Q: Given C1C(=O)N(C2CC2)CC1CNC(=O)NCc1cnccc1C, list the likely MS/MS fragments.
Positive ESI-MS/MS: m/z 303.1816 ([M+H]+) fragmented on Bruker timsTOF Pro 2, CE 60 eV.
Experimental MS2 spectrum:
149.0718 13 C8H9N2O+
106.0659 100 C7H8N+
79.0551 14 C6H7+
78.0347 4 C5H4N+
77.0396 24 C6H5+
